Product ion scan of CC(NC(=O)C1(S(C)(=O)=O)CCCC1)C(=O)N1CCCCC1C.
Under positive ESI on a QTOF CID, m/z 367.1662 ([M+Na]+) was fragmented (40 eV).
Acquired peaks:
- big peaks, above 30% of base peak: 163.097	287.174 [C15H24N2NaO2+]
- mid-size peaks, 5-30%: 120.079 [C6H11NNa+]	135.064	203.116 [C10H16N2NaO+]	240.068 [C9H15NNaO3S+]	367.164 [C16H28N2NaO4S+]
